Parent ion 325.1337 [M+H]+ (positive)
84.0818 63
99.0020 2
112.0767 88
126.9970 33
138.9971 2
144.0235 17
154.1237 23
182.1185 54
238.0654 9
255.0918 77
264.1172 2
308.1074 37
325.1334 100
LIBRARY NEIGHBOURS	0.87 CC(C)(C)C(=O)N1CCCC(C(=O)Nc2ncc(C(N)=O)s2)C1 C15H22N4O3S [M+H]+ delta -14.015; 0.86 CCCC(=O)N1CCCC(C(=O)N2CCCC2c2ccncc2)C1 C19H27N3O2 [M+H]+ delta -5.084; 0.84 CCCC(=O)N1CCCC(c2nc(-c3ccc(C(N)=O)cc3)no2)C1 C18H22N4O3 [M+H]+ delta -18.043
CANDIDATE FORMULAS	C14H20N4O3S (+2.5 ppm), C12H22F2N4S2 (+3.2 ppm), C13H23Cl2FN4 (-6.0 ppm); 49 CHNOPSFCl formulas within 10 ppm
FORMULA	C14H20N4O3S
FRAGMENTS	255.0918 C10H15N4O2S+, 112.0767 C6H10NO+, 84.0818 C5H10N+
SMILES	CCCC(=O)N1CCCC(C(=O)Nc2nc(C(N)=O)cs2)C1
NAME	1-butanoyl-N-(4-carbamoyl-1,3-thiazol-2-yl)piperidine-3-carboxamide
INSTRUMENT	Bruker timsTOF Pro 2
COLLISION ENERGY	stepped 20/40/60 eV
CCS	172.6
